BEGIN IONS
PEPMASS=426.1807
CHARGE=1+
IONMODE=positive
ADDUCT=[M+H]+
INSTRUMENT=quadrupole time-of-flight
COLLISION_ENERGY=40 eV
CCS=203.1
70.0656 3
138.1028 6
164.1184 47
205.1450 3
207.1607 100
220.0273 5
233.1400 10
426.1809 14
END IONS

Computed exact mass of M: 425.1731
Determine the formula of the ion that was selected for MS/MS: C21H25ClN7O+
Elemental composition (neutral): C21H24ClN7O
What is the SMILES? CC1c2nnc(C3CCCC3)n2CCN1C(=O)Nc1cnn(-c2ccccc2Cl)c1
